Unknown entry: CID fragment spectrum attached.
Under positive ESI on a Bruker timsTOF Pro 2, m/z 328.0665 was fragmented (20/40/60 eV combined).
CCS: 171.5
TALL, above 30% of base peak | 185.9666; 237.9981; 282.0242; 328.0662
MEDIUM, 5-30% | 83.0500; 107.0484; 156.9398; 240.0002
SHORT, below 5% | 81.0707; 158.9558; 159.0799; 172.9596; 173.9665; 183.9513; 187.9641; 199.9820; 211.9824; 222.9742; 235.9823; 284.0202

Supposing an [M+H]+ ion, M works out to 328.0665 - 1.0073 = 327.0592 Da.
Elemental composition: C13H18BrN3O2, +3.0 ppm, RDBE 6.
Peak-by-peak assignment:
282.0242 C11H13BrN3O+, loss of ethanol (C2H6O)
237.9981 C9H9BrN3+, loss of C4H10O2
185.9666 C5H5BrN3+, loss of C8H14O2
156.9398 C4H2BrN2+, loss of C9H17NO2
83.0500 C5H7O+, loss of C8H12BrN3O
Fragmentation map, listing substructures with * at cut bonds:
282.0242 *C(=O)CC1CCN(c2ncc(Br)cn2)CC1
237.9981 *C1CCN(c2ncc(Br)cn2)CC1
156.9398 *c1ncc(Br)cn1
With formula C13H18BrN3O2, the structure that explains the spectrum is CCOC(=O)CC1CCN(c2ncc(Br)cn2)CC1.
